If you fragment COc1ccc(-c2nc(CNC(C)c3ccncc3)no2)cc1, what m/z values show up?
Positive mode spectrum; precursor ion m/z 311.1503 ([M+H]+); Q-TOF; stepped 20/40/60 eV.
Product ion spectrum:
311.1505 (21, C17H19N4O2+), 135.0466 (35), 122.0842 (100, C7H10N2+), 121.0764 (20, C7H9N2+), 106.0655 (21, C7H8N+), 94.0654 (16, C6H8N+), 80.0498 (29, C5H6N+)
CCS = 175.4
